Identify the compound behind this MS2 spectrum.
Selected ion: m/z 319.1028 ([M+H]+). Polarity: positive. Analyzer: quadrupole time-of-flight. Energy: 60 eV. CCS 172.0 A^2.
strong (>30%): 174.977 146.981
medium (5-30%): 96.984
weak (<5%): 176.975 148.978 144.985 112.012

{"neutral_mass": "318.0947", "fragments": "174.977 C7H2ClF2O+, 146.981 C6H2ClF2+, 112.012 C6H2F2+", "formula": "C14H17ClF2N2O2", "smiles": "CCNC(=O)C(C)(C)CNC(=O)c1cc(F)c(Cl)cc1F"}
